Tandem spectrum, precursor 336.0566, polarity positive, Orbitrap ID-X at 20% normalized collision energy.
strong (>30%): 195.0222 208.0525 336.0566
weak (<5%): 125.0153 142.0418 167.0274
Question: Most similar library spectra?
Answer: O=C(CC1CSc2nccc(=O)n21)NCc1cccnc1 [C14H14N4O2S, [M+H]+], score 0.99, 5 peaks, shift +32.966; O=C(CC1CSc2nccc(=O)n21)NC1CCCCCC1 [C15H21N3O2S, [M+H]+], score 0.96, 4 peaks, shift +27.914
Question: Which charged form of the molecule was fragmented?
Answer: [M+H]+
Question: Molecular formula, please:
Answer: C15H14ClN3O2S
Question: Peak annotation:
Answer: 208.0525 C11H11ClNO+; 195.0222 C8H7N2O2S+; 125.0153 C7H6Cl+
Question: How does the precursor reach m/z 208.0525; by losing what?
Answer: C4H4N2OS
Question: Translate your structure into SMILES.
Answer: c1cnc2n(c1=O)C(CC(=O)NCc1ccccc1Cl)CS2
